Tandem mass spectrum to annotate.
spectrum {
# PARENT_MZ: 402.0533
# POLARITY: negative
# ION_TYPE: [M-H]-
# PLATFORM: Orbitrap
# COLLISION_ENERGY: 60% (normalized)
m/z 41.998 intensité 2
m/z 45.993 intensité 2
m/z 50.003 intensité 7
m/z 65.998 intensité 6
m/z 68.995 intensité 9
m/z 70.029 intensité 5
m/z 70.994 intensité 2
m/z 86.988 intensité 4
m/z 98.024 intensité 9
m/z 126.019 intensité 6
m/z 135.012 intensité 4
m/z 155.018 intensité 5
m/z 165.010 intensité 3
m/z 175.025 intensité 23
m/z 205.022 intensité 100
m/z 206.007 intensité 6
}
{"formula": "C13H11F6N3O5", "smiles": "CC(O)(CNC(=O)C(F)(F)F)C(=O)Nc1ccc([N+](=O)[O-])c(C(F)(F)F)c1", "name": "Topilutamide"}
